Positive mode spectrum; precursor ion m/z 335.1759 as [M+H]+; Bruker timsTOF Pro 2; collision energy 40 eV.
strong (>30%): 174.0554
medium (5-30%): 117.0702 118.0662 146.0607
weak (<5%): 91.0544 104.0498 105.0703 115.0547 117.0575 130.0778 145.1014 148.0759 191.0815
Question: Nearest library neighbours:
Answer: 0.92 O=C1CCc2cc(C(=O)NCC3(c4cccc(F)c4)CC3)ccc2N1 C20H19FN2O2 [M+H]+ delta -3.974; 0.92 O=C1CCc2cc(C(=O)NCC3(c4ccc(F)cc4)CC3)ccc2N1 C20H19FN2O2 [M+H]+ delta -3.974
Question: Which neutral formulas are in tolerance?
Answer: C15H28Cl2N4 (-1.4 ppm), C21H22N2O2 (+1.5 ppm), C14H19FN8O (+6.1 ppm), C16H28FO4P (-6.9 ppm), C10H22N8O5 (-8.1 ppm); 39 CHNOPSFCl formulas within 10 ppm
Question: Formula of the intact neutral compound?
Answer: C21H22N2O2
Question: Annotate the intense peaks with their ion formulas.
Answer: 174.0554 C10H8NO2+, 146.0607 C9H8NO+, 145.1014 C11H13+, 118.0662 C8H8N+, 117.0702 C9H9+
Question: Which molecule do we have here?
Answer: N-{[1-(2-methylphenyl)cyclopropyl]methyl}-2-oxo-1,2,3,4-tetrahydroquinoline-6-carboxamide
Question: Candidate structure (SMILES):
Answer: Cc1ccccc1C1(CNC(=O)c2ccc3c(c2)CCC(=O)N3)CC1
